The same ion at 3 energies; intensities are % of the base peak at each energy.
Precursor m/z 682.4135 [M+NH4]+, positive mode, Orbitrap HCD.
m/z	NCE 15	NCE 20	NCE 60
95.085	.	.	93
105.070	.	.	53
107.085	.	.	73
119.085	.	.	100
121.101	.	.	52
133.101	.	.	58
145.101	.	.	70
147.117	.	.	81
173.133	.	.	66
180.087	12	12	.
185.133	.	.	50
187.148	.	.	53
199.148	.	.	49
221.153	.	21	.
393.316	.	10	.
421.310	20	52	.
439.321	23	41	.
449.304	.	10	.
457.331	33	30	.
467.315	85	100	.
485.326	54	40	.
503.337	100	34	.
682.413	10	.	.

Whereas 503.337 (C30H47O6+) is the most intense fragment under gentle conditions, 119.085 (C9H11+) prevails under harsh ones.
{"formula": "C36H56O11", "np_class": "Terpenoids; Triterpenoids; Ursane and Taraxastane triterpenoids", "smiles": "C1C=C2C3C(C(=O)OC4OC(CO)C(O)C(O)C4O)(CCC(C)C3(C)O)CCC2(C)C2(C)CCC3C(C)(CCC(O)C3(C)C(=O)O)C12", "name": "Ilexsaponin A1", "main_family": "Aquifoliaceae"}
